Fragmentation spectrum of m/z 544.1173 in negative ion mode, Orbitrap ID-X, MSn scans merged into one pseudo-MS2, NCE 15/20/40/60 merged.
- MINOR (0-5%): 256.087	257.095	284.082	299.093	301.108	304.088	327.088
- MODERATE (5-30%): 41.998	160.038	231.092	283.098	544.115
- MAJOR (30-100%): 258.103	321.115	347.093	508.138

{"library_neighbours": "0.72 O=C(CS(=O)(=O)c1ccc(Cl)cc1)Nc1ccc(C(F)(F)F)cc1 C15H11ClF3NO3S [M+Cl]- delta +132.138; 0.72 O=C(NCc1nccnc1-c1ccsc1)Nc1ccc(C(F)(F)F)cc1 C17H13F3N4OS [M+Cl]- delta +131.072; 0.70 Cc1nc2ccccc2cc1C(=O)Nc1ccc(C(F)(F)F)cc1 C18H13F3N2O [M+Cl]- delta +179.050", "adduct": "[M+Cl]-", "formula": "C26H19F4N5O2", "fragments": "508.138 C26H18F4N5O2-; 258.103 C17H12N3-; 231.092 C16H11N2-", "neutral_losses": "ClH (hydrogen chloride) to 508.138", "smiles": "Cc1cnc(-c2ccc(-c3ccc(NC(=O)Nc4cccc(C(F)(F)F)c4)cc3F)c3c2C(=O)NC3)[nH]1"}
